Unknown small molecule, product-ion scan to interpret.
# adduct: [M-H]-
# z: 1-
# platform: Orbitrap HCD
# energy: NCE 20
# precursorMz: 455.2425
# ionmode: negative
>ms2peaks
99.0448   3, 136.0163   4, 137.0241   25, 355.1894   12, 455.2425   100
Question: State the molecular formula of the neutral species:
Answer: C27H36O6
Question: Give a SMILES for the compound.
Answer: CC=C(C)C(=O)OC1C=C(C)CC(OC(=O)c2ccc(O)cc2)C2C1(C)CCC2(O)C(C)C
Question: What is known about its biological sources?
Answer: Ferula communis, Ferula vesceritensis
